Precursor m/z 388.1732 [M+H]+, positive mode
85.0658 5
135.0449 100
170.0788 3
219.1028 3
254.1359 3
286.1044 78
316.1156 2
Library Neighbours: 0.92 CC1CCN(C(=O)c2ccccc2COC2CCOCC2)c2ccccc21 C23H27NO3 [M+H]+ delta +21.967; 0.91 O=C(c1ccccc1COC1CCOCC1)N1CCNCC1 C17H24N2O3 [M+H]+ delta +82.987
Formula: C22H23F2NO3
Fragments: 286.1044 C17H14F2NO+, 85.0658 C5H9O+
Smiles: O=C(c1ccccc1COC1CCOCC1)N1CCCc2cc(F)c(F)cc21
Name: 6,7-difluoro-1-{2-[(oxan-4-yloxy)methyl]benzoyl}-1,2,3,4-tetrahydroquinoline
Instrument: Bruker timsTOF Pro 2
Collision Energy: 20 eV
Ccs: 189.2
